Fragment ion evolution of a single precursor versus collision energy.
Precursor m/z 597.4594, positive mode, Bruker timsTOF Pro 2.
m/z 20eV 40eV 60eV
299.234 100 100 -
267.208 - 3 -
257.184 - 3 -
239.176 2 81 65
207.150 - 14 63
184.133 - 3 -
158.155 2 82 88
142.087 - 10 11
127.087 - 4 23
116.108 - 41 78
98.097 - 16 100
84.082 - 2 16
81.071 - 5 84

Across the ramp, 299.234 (C16H31N2O3+) is the base peak at the low end and 98.097 (C6H12N+) at the high end.
1. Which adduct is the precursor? [2M+H]+
2. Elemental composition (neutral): C16H30N2O3
3. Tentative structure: O(C)C1CCC(NC(=O)NC2CCC(OC(C)C)CC2)C1
4. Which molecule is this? 3-(3-methoxycyclopentyl)-1-[4-(propan-2-yloxy)cyclohexyl]urea
